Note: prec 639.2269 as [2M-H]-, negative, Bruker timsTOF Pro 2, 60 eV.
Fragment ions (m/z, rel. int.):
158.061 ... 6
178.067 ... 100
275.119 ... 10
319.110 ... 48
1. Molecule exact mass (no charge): 320.1172
2. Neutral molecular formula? C16H17FN2O4
3. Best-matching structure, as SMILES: O=C(O)C1CCN(C(=O)c2cc(N3CCCC3=O)ccc2F)C1
